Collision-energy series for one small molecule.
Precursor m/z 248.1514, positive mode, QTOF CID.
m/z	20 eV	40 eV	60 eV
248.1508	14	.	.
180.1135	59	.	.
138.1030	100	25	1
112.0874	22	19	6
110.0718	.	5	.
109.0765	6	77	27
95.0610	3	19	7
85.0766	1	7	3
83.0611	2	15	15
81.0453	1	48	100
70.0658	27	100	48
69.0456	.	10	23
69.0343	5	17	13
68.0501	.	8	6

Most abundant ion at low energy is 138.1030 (C7H12N3+); at high energy it is 81.0453 (C4H5N2+).
How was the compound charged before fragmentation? [M+H]+
Fragment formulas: 180.1135 C9H14N3O+, 138.1030 C7H12N3+, 112.0874 C5H10N3+, 109.0765 C6H9N2+, 95.0610 C5H7N2+, 83.0611 C4H7N2+, 81.0453 C4H5N2+, 70.0658 C4H8N+
Deduce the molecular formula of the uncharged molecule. C12H17N5O
Write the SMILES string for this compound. CC(Cn1cccn1)NCc1noc(C2CC2)n1
Compound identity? [(5-cyclopropyl-1,2,4-oxadiazol-3-yl)methyl][1-(1H-pyrazol-1-yl)propan-2-yl]amine
